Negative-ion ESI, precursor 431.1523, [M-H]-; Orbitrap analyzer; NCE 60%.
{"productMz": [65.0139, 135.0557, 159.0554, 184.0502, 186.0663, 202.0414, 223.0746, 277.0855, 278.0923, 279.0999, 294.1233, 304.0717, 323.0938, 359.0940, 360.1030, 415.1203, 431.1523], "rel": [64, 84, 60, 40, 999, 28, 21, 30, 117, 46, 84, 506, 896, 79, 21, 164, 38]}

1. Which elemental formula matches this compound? C24H21FN4O3
2. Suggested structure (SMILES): COc1ccc(C2C3=C(CCCC3=O)Nc3c(C(=O)Nc4ccc(F)cc4)cnn32)cc1
3. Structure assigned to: N-(4-FLUOROPHENYL)-9-(4-METHOXYPHENYL)-8-OXO-4H,5H,6H,7H,8H,9H-PYRAZOLO[3,2-B]QUINAZOLINE-3-CARBOXAMIDE
